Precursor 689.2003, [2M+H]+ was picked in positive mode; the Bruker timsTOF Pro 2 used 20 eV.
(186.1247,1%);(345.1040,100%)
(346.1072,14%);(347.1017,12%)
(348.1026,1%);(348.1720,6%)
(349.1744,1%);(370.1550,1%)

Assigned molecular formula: C15H21ClN2O3S.
